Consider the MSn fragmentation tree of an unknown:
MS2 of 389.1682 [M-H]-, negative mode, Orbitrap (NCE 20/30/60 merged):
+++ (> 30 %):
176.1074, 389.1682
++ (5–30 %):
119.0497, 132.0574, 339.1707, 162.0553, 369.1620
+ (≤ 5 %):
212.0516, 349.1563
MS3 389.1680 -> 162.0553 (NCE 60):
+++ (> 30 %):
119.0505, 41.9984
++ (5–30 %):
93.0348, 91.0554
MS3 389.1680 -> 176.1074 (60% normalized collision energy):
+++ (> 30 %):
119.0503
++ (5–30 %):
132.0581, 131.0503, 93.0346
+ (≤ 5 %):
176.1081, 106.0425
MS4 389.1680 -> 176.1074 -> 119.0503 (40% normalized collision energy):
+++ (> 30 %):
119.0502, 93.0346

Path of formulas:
C21H23F2N2O3- -(C12H15F2NO)-> C9H8NO2-
C21H23F2N2O3- -(C10H9F2NO2)-> C11H14NO- -(C3H7N)-> C8H7O-
Question: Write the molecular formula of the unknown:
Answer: C21H24F2N2O3
Question: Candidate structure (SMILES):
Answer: FC(F)Oc1cccc(C(C)NC(=O)N2CCC(c3ccc(O)cc3)CC2)c1
Question: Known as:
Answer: N-{1-[3-(difluoromethoxy)phenyl]ethyl}-4-(4-hydroxyphenyl)piperidine-1-carboxamide
